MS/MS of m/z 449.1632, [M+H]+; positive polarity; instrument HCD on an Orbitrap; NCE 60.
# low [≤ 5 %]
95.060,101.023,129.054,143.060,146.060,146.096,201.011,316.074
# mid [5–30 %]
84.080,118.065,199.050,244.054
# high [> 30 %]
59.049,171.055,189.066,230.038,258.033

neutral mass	448.1569
precursor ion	C24H25N4O3S+
fragments	258.033 C12H8N3O2S+, 244.054 C12H10N3OS+, 230.038 C11H8N3OS+, 118.065 C8H8N+, 59.049 C3H7O+
formula	C24H24N4O3S
rdbe	15
groups	amide, methoxy, thioether, benzene ring, indole, pyrimidine
smiles	COCCn1c(SCC(=O)N2CCCc3ccccc32)nc2c([nH]c3ccccc32)c1=O
